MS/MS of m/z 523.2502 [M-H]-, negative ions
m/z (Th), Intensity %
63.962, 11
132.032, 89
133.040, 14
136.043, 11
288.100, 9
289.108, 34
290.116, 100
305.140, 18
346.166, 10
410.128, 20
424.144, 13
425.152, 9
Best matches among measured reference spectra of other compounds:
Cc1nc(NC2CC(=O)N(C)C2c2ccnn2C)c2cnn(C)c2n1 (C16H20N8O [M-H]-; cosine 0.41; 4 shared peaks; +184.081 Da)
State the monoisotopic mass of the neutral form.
524.2570
Which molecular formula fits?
C27H36N6O3S
What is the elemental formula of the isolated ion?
C27H35N6O3S-
Fragment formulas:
424.144 C21H22N5O3S-; 410.128 C20H20N5O3S-; 346.166 C20H20N5O-; 63.962 O2S-
To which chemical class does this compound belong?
Benzene and substituted derivatives / Benzenesulfonamides
Functional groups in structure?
tertiary amine, aniline nitrogen, sulfonamide, benzene ring, pyrrolidine, pyrimidine
Assigned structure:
Cc1cnc(Nc2ccc(OCCN3CCCC3)cc2)nc1Nc1cccc(S(=O)(=O)NC(C)(C)C)c1
Library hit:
Fedratinib
Which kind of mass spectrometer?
Orbitrap ID-X
Which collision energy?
NCE 60
